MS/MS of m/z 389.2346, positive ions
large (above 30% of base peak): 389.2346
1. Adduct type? [M+H]+
2. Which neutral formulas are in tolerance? C21H29FN4O2 (-0.3 ppm), C22H33N2O2P (-1.7 ppm), C23H33ClN2O (-2.1 ppm); 26 CHNOPSFCl formulas within 5 ppm
3. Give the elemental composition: C21H29FN4O2
4. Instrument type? Orbitrap ID-X
5. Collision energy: NCE 20%
